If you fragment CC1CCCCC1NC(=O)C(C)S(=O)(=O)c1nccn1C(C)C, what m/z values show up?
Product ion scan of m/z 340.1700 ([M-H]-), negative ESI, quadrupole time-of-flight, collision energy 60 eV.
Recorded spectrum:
66.0221	6	C3H2N2-
67.0297	22	C3H3N2-
82.0173	27
93.0009	5	C2H5O2S-
93.0461	5	C5H5N2-
129.9843	69	C3H2N2O2S-
130.9920	44	C3H3N2O2S-
159.0236	100	C5H7N2O2S-
